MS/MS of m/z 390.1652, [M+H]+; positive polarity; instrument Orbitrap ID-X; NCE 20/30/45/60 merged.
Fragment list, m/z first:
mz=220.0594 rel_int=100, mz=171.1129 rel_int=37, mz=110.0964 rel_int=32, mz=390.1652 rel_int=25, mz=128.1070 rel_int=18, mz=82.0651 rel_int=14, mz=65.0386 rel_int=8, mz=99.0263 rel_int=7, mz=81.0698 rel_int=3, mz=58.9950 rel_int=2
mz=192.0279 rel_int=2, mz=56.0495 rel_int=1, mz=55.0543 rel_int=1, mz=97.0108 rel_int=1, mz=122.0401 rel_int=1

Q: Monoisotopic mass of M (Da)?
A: 389.1573
Q: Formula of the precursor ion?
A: C20H25FN3O2S+
Q: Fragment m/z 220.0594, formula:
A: C12H11FNS+
Q: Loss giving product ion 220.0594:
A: C8H14N2O2
Q: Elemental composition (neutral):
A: C20H24FN3O2S
Q: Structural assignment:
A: CC(C)(NC(=O)OC1CN2CCC1CC2)c1csc(-c2ccc(F)cc2)n1
Q: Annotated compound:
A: Ibiglustat
